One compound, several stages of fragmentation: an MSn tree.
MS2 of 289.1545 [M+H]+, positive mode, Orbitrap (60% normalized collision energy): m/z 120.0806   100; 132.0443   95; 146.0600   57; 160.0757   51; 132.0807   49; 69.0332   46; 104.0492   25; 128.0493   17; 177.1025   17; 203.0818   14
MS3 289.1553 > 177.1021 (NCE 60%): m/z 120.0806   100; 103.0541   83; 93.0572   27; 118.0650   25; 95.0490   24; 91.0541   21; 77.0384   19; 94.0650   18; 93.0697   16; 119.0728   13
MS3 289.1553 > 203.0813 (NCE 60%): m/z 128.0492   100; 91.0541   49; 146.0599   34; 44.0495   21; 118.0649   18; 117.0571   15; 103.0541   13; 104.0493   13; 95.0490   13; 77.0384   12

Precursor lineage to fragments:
C16H21N2O3+ -(C6H8O2)-> C10H13N2O+
C16H21N2O3+ -(C5H10O)-> C11H11N2O2+
Question: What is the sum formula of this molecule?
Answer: C16H20N2O3
Question: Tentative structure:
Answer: CC1OCCC1C(=O)Nc1ccc2c(c1)C(=O)N(C)CC2
